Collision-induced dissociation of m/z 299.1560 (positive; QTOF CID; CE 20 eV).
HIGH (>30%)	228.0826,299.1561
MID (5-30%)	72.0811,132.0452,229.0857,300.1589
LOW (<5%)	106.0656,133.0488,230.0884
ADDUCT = [M+H]+
FORMULA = C18H19FN2O
FRAGMENTS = 228.0826 C14H11FNO+, 132.0452 C8H6NO+, 72.0811 C4H10N+
RDBE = 10
SMILES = O=C(Nc1ccccc1CN1CCCC1)c1cccc(F)c1
